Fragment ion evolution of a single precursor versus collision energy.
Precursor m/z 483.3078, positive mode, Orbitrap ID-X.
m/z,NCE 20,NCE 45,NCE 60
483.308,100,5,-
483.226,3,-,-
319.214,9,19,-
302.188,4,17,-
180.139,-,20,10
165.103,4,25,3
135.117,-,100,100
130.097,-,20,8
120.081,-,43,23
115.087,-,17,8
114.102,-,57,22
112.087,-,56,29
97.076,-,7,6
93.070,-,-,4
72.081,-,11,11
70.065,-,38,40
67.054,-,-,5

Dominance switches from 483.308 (C26H39N6O3+) to 135.117 (C10H15+) across the collision energy range.
Q: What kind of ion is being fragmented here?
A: [M+H]+
Q: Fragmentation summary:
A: 319.214 C17H27N4O2+; 302.188 C17H24N3O2+; 180.139 C11H18NO+; 165.103 C9H13N2O+; 135.117 C10H15+; 120.081 C8H10N+; 114.102 C5H12N3+; 112.087 C5H10N3+
Q: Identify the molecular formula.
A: C26H38N6O3
Q: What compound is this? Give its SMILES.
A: NC(=O)C(Cc1ccccc1)NC(=O)C(CCCN=C(N)N)NC(=O)C12CC3CC(CC(C3)C1)C2
